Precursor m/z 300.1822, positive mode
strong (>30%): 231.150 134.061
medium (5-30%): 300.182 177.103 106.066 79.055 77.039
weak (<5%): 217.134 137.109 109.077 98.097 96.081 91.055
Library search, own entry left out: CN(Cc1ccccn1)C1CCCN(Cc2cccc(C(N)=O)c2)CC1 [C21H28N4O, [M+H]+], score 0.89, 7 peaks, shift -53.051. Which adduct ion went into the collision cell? [M+H]+. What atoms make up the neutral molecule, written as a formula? C16H21N5O. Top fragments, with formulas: 231.150 C14H19N2O+, 134.061 C8H8NO+, 106.066 C7H8N+. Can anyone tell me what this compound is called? 3-({2-[(1H-1,2,3-triazol-1-yl)methyl]piperidin-1-yl}methyl)benzamide. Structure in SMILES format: NC(=O)c1cccc(CN2CCCCC2Cn2ccnn2)c1. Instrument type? Bruker timsTOF Pro 2. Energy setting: stepped 20/40/60 eV. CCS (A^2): 163.3.
